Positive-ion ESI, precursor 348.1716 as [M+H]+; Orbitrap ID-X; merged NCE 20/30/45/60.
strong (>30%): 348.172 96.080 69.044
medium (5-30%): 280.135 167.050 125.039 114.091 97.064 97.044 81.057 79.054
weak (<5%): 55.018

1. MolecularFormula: C18H22FN3O3
2. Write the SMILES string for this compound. O=C(CCOc1ccccc1F)NC1CC(Cn2ccnc2)CC1O
